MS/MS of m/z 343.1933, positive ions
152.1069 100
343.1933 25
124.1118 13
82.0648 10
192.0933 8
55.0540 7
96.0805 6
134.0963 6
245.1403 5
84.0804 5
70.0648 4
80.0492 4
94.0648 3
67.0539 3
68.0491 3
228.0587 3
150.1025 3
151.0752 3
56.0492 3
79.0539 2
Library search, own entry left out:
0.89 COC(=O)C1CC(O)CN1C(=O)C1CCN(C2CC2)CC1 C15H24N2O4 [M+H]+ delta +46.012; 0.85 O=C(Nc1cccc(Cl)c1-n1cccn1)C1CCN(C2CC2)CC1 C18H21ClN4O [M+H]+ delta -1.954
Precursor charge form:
[M+H]+
Formula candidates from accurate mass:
C21H27ClN2 (-0.7 ppm), C19H23FN4O (+1.3 ppm), C17H28FN2O2P (-3.6 ppm), C18H28ClFN2O (-4.1 ppm), C22H22N4 (+4.6 ppm); 20 CHNOPSFCl formulas within 5 ppm
Empirical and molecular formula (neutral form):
C19H23FN4O
Resolved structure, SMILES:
Cc1cc(NC(=O)C2CCN(C3CC3)CC2)n(-c2ccccc2F)n1
Instrument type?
Orbitrap ID-X
Energy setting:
merged NCE 20/30/60
